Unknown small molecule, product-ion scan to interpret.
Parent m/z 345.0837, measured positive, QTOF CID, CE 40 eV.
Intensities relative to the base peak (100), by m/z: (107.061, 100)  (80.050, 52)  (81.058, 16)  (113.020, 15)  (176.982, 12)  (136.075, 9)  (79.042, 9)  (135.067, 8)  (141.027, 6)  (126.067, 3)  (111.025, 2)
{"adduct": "[M+H]+", "formula": "C13H14F2N4O3S", "smiles": "COC1CN(S(=O)(=O)c2cccc(F)c2F)CC1c1c[nH]nn1"}
